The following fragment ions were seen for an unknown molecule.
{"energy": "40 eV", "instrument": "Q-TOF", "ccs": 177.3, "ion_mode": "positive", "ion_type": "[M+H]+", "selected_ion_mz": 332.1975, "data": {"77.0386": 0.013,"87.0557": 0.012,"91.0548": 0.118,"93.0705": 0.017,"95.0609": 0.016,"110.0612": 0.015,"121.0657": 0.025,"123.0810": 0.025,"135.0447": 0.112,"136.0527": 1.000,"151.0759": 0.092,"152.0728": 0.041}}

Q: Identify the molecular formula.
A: C18H25N3O3
Q: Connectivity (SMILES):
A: n1cc(C2OCCCC2NCc2cccc(OC)c2OC)cn1C
